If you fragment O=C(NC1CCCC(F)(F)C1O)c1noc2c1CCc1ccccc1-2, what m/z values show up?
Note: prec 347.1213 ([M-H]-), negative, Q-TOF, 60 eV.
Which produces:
above 30% of base peak: 152.0503 [C11H6N-], 170.0614 [C11H8NO-] | 5-30%: 117.0338
